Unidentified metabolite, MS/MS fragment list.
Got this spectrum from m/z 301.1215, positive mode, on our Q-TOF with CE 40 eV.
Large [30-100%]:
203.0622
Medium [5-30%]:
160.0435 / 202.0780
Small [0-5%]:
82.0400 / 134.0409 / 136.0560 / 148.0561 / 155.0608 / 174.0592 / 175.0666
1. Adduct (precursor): [M+H]+
2. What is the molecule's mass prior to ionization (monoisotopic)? 300.1135
3. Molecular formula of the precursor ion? C14H14FN6O+
4. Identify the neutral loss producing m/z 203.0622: C3H6N4
5. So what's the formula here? C14H13FN6O
6. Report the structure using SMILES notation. Cc1cc(C(=O)NCc2nnc[nH]2)nn1-c1cccc(F)c1
